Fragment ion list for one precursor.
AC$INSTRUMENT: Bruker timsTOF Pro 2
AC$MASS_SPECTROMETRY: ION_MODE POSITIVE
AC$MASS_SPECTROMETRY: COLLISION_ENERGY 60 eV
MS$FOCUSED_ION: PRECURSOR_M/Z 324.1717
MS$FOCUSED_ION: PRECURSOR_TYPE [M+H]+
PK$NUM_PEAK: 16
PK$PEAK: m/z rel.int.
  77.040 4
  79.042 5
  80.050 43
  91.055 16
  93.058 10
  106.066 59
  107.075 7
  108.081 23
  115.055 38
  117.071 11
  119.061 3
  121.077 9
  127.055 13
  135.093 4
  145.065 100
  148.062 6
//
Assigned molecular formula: C19H21N3O2. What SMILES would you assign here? Cc1c(CNC(=O)N(C)C(C)c2cccnc2)oc2ccccc12.
